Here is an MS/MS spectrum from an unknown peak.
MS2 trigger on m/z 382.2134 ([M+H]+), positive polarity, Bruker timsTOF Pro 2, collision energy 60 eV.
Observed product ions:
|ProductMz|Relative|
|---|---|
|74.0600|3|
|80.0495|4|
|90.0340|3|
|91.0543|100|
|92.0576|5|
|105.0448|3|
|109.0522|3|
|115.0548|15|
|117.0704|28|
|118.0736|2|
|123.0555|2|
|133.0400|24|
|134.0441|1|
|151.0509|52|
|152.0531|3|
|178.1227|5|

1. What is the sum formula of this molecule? C22H27N3O3
2. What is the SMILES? O=C(NCc1ccnc(OCC2CC2)c1)N1CCOC(Cc2ccccc2)C1
3. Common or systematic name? 2-benzyl-N-{[2-(cyclopropylmethoxy)pyridin-4-yl]methyl}morpholine-4-carboxamide
